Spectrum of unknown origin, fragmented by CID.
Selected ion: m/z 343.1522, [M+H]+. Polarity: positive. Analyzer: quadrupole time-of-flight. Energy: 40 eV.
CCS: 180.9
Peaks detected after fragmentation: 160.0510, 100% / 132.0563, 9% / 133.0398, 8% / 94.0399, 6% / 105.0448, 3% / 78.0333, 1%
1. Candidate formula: C16H18N6O3
2. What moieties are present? amide; morpholine; pyrazole; pyrimidine
3. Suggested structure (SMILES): Cc1noc(C2CN(C(=O)c3cn4nccc4nc3C)CC(C)O2)n1
4. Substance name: (2R,6R)-2-methyl-6-(3-methyl-1,2,4-oxadiazol-5-yl)-4-{5-methylpyrazolo[1,5-a]pyrimidine-6-carbonyl}morpholine
